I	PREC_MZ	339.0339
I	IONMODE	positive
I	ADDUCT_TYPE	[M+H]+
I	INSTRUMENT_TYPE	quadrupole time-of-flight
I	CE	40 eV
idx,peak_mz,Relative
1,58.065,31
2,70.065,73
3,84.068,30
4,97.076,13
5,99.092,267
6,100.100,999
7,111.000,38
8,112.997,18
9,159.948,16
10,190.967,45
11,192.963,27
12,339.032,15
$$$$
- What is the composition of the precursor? C12H17Cl2N2O3S+
- What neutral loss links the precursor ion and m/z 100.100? C7H5Cl2O3S
- Formula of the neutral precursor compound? C12H16Cl2N2O3S
- Structure, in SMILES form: COc1c(S(=O)(=O)N2CCN(C)CC2)ccc(Cl)c1Cl
